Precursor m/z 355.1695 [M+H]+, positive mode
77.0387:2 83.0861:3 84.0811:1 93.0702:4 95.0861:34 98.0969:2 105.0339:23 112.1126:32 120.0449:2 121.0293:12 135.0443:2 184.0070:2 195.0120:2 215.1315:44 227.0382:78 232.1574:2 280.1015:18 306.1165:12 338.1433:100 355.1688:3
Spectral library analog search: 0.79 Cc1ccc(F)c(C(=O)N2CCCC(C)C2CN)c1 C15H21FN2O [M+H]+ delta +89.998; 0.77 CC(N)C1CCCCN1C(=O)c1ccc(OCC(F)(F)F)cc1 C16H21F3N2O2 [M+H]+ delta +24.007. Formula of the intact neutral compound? C17H26N2O4S. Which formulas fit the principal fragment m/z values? 338.1433 C17H24NO4S+; 227.0382 C10H11O4S+; 215.1315 C14H17NO+; 112.1126 C7H14N+; 95.0861 C7H11+. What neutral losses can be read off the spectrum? H3N (ammonia) to 338.1433. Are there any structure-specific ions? 105.0339 = benzoyl, 77.0387 = phenyl. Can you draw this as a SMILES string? COCCS(=O)(=O)c1ccc(C(=O)N2CCCC(C)C2CN)cc1. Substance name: 1-{1-[4-(2-methoxyethanesulfonyl)benzoyl]-3-methylpiperidin-2-yl}methanamine. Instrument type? Bruker timsTOF Pro 2. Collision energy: 40 eV. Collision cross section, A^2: 194.9.
